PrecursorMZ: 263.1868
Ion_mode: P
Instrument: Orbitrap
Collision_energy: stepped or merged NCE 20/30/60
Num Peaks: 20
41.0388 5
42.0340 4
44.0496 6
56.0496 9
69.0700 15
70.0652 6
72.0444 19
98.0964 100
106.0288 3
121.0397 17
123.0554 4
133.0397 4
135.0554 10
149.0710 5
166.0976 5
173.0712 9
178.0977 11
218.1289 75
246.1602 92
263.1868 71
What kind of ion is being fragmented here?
[M+H]+
Proposed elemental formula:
C14H22N4O
Assigned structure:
CN(C)C(=O)c1ccc(N2CCC(CCN)C2)nc1
